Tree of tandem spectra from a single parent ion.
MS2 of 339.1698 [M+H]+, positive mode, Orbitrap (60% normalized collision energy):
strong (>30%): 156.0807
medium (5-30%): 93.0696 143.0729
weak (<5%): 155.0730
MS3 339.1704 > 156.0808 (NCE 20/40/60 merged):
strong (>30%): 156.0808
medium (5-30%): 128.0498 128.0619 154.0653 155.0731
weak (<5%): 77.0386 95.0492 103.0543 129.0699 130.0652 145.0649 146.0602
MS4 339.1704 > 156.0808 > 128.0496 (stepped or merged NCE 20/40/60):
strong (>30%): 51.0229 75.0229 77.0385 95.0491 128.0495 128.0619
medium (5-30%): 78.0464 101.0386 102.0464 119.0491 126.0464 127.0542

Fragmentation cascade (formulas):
C20H23N2O3+ -(C9H13NO3)-> C11H10N+ -(C2H4)-> C9H6N+
Formula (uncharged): C20H22N2O3
Which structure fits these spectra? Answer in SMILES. O=C(O)C12CCC(C(=O)NCCc3cnc4ccccc4c3)(CC1)C2
